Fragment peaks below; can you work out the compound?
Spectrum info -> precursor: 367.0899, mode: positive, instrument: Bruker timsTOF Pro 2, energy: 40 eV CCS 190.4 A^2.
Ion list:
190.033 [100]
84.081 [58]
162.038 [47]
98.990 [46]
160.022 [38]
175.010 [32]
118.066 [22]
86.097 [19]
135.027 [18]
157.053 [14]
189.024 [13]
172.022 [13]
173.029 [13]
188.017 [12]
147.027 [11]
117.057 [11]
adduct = [M+H]+
formula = C15H18N4O3S2
groups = amide; sulfonamide; benzene ring; piperidine
smiles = Cc1nnsc1C(=O)Nc1ccc(S(=O)(=O)N2CCCCC2)cc1
name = 4-methyl-N-[4-(piperidine-1-sulfonyl)phenyl]-1,2,3-thiadiazole-5-carboxamide
